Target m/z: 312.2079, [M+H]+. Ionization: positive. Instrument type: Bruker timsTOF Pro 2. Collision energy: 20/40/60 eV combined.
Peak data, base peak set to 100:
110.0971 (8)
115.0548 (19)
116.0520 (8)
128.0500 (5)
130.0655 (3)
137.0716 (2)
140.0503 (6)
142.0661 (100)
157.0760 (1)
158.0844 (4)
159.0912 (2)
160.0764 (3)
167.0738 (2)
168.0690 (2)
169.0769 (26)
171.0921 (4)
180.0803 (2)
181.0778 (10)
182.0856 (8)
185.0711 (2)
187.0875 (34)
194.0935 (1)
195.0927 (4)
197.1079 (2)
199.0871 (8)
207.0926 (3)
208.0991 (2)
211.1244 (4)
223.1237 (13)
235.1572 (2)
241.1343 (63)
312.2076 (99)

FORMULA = C19H25N3O
SMILES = OCc1cc2ccccc2nc1N1CCC(N2CCCC2)CC1
